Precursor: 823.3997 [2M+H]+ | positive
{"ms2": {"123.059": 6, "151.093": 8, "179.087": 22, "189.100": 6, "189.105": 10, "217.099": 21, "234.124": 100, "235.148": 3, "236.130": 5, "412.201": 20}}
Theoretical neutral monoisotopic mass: 411.1958
Write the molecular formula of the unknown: C23H26FN3O3
Top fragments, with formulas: 234.124 C12H16N3O2+; 189.100 C11H13N2O+; 123.059 C8H8F+
Structure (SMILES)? O=C(NC1(c2ccc(F)cc2)CCOCC1)C1CCN(C(=O)c2cccnc2)CC1
MS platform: Bruker timsTOF Pro 2
Which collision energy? 60 eV
CCS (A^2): 269.5
